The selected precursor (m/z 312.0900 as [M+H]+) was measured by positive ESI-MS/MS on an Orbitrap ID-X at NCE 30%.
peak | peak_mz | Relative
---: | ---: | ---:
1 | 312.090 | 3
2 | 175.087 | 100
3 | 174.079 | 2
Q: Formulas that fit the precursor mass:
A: C10H13F4N5S (-0.2 ppm), C17H14ClN3O (+0.6 ppm), C8H15F5N3O2P (+1.7 ppm), C11H18FNO6S (-3.7 ppm); 27 CHNOPSFCl formulas within 5 ppm
Q: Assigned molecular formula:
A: C17H14ClN3O
Q: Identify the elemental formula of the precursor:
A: C17H15ClN3O+
Q: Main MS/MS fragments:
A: 175.087 C10H11N2O+
Q: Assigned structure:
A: CCc1nc2ccccc2c(=O)n1N=Cc1ccc(Cl)cc1
